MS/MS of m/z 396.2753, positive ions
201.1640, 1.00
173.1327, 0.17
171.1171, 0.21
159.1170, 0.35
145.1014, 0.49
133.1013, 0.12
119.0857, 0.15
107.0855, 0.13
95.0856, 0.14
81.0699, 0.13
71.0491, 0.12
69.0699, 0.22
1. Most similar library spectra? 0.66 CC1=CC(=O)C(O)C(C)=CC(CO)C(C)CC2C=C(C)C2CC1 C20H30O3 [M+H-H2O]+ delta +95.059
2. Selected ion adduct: [M+NH4]+
3. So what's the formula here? C22H34O5
4. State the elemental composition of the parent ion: C22H38NO5+
5. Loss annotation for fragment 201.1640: C7H17NO5
6. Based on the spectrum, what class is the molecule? Diterpenoids
7. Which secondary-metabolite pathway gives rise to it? Terpenoids / Diterpenoids
8. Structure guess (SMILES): CC(=O)OCC1=CCC2C(C)(C)CCCC2(C)C12CCC(C)(CC(=O)O)O2
9. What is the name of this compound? 17-Acetoxygrindelic acid
10. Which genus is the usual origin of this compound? Grindelia
11. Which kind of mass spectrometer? Orbitrap ID-X
12. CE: 60% (normalized)
